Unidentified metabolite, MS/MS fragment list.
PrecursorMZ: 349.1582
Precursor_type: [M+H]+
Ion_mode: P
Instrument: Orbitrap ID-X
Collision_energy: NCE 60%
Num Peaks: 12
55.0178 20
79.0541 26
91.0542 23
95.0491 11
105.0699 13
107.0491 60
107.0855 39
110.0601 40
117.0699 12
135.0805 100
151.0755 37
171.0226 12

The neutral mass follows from [M+H]+ as 349.1582 - 1.0073 = 348.1509 Da.
5 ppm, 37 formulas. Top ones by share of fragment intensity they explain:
C18H24N2O3S +0.5 ppm, 100%
C15H25FN2O4S -2.8 ppm, 100%
C13H25ClN6OS +2.9 ppm, 100%
C13H19F3N6O2 -3.5 ppm, 100%
Equally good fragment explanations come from C18H24N2O3S and C13H19F3N6O2. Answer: C18H24N2O3S, with +0.5 ppm error and RDBE 8.
Taking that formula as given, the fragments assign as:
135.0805 C9H11O+, loss of C9H14N2O2S
117.0699 C9H9+, loss of C9H16N2O3S
107.0855 C8H11+, loss of C10H14N2O3S
105.0699 C8H9+, loss of C10H16N2O3S
91.0542 C7H7+, loss of C11H18N2O3S; benzyl/tropylium
Which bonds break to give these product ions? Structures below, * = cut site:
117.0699 *c1ccc(*)c(C(C)C)c1
Result: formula C18H24N2O3S, SMILES CCCOc1ccc(S(=O)(=O)NCc2ccccn2)cc1C(C)C
